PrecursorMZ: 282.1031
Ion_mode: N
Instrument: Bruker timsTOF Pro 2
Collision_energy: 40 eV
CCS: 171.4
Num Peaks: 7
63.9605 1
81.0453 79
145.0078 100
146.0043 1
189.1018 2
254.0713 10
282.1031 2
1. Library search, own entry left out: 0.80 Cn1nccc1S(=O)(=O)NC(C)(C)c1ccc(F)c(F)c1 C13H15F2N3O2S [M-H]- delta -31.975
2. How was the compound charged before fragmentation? [M-H]-
3. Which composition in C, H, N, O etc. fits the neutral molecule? C11H17N5O2S
4. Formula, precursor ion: C11H16N5O2S-
5. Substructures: sulfonamide, pyrazole
6. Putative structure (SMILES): CCn1nc(C)c(NS(=O)(=O)c2ccnn2C)c1C
